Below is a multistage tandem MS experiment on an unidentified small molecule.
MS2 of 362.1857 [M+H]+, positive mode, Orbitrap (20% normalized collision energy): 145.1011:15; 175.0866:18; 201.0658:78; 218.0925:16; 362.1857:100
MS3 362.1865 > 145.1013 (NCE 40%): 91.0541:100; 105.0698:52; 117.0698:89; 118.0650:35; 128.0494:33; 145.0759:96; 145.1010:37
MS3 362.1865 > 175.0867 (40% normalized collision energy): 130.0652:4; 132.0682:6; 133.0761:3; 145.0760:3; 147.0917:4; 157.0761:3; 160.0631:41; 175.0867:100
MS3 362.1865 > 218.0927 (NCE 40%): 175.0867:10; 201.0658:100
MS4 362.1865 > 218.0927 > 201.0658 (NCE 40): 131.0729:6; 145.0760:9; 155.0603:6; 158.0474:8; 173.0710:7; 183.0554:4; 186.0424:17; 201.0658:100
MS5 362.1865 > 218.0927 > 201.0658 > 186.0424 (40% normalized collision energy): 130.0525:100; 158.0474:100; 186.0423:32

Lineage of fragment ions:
C22H24N3O2+ -(C11H11N3O2)-> C11H13+
C22H24N3O2+ -(C12H13NO)-> C10H11N2O+
C22H24N3O2+ -(C11H12)-> C11H12N3O2+ -(H3N)-> C11H9N2O2+ -(CH3)-> C10H6N2O2+
formula	C22H23N3O2
smiles	Cn1c(=O)ccc2ccc(NC(=O)NC3(C)CCCc4ccccc43)cc21
